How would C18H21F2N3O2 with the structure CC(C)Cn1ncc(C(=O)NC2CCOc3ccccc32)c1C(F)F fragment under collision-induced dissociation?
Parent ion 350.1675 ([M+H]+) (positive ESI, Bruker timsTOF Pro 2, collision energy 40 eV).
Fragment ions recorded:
77.039 -> 2.2
103.054 -> 2.6 [C8H7+]
105.070 -> 41.7 [C8H9+]
122.035 -> 6.9
127.031 -> 2.9 [C5H4FN2O+]
133.065 -> 100.0 [C9H9O+]
178.098 -> 4.8
198.104 -> 8.2
CCS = 180.4
